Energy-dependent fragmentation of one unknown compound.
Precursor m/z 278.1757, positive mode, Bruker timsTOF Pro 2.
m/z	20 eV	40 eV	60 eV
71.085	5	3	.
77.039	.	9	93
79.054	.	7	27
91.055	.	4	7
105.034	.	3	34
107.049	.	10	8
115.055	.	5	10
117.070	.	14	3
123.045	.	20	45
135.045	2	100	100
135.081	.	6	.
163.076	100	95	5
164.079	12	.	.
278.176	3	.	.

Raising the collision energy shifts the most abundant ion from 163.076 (C10H11O2+) to 135.045 (C8H7O2+).
- Which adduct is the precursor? [M+H]+
- Which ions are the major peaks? 163.076 C10H11O2+; 135.045 C8H7O2+; 123.045 C7H7O2+; 117.070 C9H9+; 107.049 C7H7O+; 105.034 C7H5O+; 79.054 C6H7+; 77.039 C6H5+
- Predicted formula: C16H23NO3
- Putative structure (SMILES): CCC(C)(C)C(=O)NCc1ccc2c(c1)OCCCO2
